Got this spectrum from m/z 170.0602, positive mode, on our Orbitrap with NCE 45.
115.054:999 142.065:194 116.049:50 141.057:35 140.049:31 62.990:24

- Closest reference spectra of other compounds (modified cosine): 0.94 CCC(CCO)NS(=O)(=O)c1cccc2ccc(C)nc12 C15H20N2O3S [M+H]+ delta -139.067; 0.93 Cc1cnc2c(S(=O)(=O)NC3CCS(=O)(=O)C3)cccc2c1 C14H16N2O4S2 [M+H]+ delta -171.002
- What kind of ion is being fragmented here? [M+H-H2O]+
- What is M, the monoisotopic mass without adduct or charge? 187.0633
- Which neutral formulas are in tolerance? C11H9NO2 (+0.9 ppm), C6H12F3NS (-4.1 ppm)
- Molecular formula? C11H9NO2
- Interpreted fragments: 142.065 C10H8N+; 141.057 C10H7N+; 140.049 C10H6N+
- Double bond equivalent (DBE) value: 8
- Identify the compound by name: 2-methylquinoline-8-carboxylic Acid
- Deduced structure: Cc1ccc2cccc(C(=O)O)c2n1
